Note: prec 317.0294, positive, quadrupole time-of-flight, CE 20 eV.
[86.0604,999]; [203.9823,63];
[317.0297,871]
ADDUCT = [M+H]+
FORMULA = C12H14BrFN2O2
FRAGMENTS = 203.9823 C7H8BrFN+; 86.0604 C4H8NO+
GROUPS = amide; alcohol; secondary amine; benzene ring; pyrrolidine; aryl fluoride; aryl bromide
SMILES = O=C(NCc1cc(F)ccc1Br)C1CC(O)CN1
